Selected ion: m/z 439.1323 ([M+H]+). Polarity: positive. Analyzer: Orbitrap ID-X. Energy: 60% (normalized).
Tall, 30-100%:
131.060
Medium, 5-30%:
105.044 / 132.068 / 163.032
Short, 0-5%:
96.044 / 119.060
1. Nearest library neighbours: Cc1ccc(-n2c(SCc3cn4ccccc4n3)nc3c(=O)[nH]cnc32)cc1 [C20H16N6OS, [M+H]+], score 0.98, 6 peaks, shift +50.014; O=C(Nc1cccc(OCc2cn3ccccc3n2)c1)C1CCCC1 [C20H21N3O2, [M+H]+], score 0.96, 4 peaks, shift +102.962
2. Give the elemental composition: C24H18N6OS
3. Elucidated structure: COc1ccc(-c2nc3ccccc3c3nnc(SCc4cn5ccccc5n4)n23)cc1
4. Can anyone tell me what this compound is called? 3-[({IMIDAZO[1,2-A]PYRIDIN-2-YL}METHYL)SULFANYL]-5-(4-METHOXYPHENYL)-[1,2,4]TRIAZOLO[4,3-C]QUINAZOLINE
